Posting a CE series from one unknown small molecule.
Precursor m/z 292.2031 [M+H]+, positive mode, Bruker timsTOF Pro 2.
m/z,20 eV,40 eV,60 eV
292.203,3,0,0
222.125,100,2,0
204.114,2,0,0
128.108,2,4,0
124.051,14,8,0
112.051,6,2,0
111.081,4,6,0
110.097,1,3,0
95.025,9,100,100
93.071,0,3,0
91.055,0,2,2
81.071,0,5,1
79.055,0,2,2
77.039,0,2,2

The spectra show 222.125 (C11H16N3O2+) as the strongest signal at low energy, with 95.025 (C4H3N2O+) taking its place at high energy.
{"fragments": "222.125 C11H16N3O2+, 124.051 C5H6N3O+, 95.025 C4H3N2O+", "formula": "C16H25N3O2", "smiles": "c1cnn(C(CC)CC)c1C(=O)N1CC2(CCOCC2)C1"}
